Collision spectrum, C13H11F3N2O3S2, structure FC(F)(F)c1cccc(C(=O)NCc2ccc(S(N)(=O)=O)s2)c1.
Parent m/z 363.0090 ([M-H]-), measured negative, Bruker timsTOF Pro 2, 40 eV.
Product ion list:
(282.0203,16) (281.0127,12) (249.0430,3) (202.0464,12) (188.0334,60) (161.9689,100) (110.0085,4) (103.9815,3)
(79.9818,76) (77.9667,12) (63.9623,5)
Collision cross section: 184.6
